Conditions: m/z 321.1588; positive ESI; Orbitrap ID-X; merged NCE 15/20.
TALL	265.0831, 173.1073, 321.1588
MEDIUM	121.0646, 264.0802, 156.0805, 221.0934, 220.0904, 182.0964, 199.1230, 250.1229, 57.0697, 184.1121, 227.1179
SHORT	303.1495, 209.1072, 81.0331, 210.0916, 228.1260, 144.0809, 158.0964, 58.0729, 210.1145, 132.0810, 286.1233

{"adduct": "[M+H-H2O]+", "precursor_ion": "C20H21N2O2+", "fragments": "173.1073 C11H13N2+; 156.0805 C11H10N+; 121.0646 C8H9O+", "formula": "C20H22N2O3", "groups": "amide, alcohol, benzene ring, indole", "smiles": "CC(Oc1ccccc1)C(=O)NCC(O)c1ccc2c(ccn2C)c1"}
